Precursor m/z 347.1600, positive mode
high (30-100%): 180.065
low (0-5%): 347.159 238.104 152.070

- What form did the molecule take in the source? [M+H]+
- Which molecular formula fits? C18H22N2O5
- Elemental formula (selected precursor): C18H23N2O5+
- Peak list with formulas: 180.065 C9H10NO3+
- Top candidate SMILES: COc1ccccc1OCCNC(=O)Cn1cc(OC)c(=O)cc1C
- Which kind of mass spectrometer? Orbitrap ID-X
- CE: NCE 20%
